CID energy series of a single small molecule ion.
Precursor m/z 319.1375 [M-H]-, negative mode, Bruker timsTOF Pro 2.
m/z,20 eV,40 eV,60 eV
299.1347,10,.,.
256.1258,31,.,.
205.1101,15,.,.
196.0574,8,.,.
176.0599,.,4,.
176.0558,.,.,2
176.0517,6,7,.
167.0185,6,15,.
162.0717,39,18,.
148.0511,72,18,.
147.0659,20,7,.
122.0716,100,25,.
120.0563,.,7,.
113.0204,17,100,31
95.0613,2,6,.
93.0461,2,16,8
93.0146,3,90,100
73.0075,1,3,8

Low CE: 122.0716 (C6H8N3-) most intense. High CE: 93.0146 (C6H2F-) most intense.
Which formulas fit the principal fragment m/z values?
205.1101 C10H13N4O-; 162.0717 C10H9FN-; 148.0511 C7H6N3O-; 147.0659 C7H7N4-; 122.0716 C6H8N3-; 113.0204 C6H3F2-; 93.0461 C5H5N2-; 93.0146 C6H2F-
Give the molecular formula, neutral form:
C16H18F2N4O
Please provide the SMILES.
C(C)C(NC(=O)NCc1ccnc(C)n1)c1cc(F)ccc1F
